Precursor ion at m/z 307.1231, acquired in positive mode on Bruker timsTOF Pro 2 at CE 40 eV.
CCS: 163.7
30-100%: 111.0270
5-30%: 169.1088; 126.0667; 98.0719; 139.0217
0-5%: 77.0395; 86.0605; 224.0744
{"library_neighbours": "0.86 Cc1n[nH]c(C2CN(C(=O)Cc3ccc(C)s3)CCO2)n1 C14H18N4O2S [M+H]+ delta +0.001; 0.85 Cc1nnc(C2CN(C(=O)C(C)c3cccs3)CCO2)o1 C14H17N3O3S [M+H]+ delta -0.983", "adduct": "[M+H]+", "formula": "C14H18N4O2S", "precursor_ion": "C14H19N4O2S+", "smiles": "Cc1n[nH]c(C2CN(C(=O)C(C)c3cccs3)CCO2)n1"}
